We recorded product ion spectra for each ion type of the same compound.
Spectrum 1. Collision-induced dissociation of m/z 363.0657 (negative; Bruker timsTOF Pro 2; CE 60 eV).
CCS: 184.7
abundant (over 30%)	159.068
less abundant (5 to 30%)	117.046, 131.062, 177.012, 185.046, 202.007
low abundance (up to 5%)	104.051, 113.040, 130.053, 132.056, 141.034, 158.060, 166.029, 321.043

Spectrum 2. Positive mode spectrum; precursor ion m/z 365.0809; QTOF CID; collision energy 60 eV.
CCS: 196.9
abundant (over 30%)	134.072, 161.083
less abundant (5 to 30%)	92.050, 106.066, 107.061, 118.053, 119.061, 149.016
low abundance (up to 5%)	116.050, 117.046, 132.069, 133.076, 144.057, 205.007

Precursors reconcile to 364.0730 from 363.0657 as [M-H]-, 364.0736 from 365.0809 as [M+H]+.
Q: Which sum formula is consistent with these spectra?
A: C19H13ClN4O2
Q: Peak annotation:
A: from the [M-H]- precursor, 202.007 C11H5ClNO-; 185.046 C9H5N4O-; 177.012 C10H6ClO-; 159.068 C8H7N4-; 141.034 C10H5O-
Q: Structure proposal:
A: O=C(Nc1cccc(-c2nnc[nH]2)c1)c1cc(Cl)c2ccccc2c1O
Q: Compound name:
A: 4-chloro-1-hydroxy-N-[3-(4H-1,2,4-triazol-3-yl)phenyl]naphthalene-2-carboxamide
